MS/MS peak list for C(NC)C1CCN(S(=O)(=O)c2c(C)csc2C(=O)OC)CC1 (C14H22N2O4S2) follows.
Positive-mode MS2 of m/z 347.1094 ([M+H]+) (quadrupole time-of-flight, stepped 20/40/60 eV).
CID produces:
111.998:131 [C5H4OS+]
139.993:410 [C6H4O2S+]
155.017:93 [C7H7O2S+]
218.979:969 [C7H7O4S2+]
315.084:233 [C13H19N2O3S2+]
316.068:999 [C13H18NO4S2+]
347.110:998 [C14H23N2O4S2+]
CCS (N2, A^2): 171.4
